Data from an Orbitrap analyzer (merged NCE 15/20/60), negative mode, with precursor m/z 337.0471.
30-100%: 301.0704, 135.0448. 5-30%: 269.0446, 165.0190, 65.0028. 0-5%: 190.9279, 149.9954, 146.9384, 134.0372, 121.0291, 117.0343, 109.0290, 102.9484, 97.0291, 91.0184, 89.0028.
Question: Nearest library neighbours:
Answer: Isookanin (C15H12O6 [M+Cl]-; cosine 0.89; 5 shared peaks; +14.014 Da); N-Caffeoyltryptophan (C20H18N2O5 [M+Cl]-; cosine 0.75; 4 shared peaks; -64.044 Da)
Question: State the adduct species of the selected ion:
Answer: [M+Cl]-
Question: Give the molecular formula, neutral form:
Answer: C16H14O6
Question: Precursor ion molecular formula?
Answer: C16H14ClO6-
Question: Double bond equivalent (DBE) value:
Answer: 10
Question: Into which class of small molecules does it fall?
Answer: O-methylated flavonoids
Question: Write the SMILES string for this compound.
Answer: COc1cc(O)c2c(c1)OC(c1cc(O)cc(O)c1)CC2=O
Question: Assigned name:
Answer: Blumeatin
Question: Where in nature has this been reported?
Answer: Vitex agnus-castus, Dodonaea viscosa
